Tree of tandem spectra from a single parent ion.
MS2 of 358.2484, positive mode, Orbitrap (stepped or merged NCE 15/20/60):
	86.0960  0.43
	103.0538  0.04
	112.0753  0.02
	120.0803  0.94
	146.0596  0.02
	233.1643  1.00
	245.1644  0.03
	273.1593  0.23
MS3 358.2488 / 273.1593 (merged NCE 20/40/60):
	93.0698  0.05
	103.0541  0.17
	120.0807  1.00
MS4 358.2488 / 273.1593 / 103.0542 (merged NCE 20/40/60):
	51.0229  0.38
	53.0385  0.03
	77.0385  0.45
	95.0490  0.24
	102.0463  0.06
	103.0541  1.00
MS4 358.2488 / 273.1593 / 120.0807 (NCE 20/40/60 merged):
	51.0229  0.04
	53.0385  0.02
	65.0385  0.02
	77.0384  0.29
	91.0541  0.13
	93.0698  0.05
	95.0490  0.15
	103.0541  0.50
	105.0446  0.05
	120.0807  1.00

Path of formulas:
C21H32N3O2+, minus C5H11N gives C16H21N2O2+, minus C8H14N2O2 gives C8H7+
C21H32N3O2+, minus C5H11N gives C16H21N2O2+, minus C8H11NO2 gives C8H10N+
{"adduct": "[M+H]+", "formula": "C21H31N3O2", "smiles": "O=C(NC1CCCCC1)NC(Cc1ccccc1)C(=O)N1CCCCC1"}
